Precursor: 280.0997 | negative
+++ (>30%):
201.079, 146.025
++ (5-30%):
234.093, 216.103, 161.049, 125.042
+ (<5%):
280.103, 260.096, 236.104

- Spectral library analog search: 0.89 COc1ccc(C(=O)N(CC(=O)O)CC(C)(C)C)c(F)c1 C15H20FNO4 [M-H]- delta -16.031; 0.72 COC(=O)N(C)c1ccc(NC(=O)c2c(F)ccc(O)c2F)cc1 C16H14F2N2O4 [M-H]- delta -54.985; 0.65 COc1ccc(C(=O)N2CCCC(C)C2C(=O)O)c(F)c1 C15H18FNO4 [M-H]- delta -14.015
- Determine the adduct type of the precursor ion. [M-H]-
- Mass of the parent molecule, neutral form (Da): 281.1063
- Which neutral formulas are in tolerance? C14H16FNO4 (+2.3 ppm), C12H21F2NS2 (-4.9 ppm), C14H19NO3S (-5.6 ppm), C12H16ClN5O (+9.4 ppm); 25 CHNOPSFCl formulas within 10 ppm
- Which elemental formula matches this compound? C14H16FNO4
- Assign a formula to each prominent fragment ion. 234.093 C13H13FNO2-, 216.103 C13H14NO2-, 201.079 C12H11NO2-, 146.025 C8H4NO2-, 125.042 C7H6FO-
- Precursor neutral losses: CH2O2 (formic acid (or H2O + CO)) to 234.093
- RDBE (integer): 7
- Can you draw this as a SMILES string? c1cc(OC)cc(F)c1C(=O)N(CC(=O)O)CC1CC1
- Instrument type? Bruker timsTOF Pro 2
- CE: 20 eV
- Collision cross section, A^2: 177.4
